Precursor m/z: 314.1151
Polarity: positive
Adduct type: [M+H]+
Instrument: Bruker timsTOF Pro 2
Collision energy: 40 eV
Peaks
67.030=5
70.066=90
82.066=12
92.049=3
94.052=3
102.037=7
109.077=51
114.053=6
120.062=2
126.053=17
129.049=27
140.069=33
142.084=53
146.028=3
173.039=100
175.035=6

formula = C11H18F3N3O2S
smiles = CCN(CCC(F)(F)F)S(=O)(=O)c1c[nH]c(C(C)C)n1
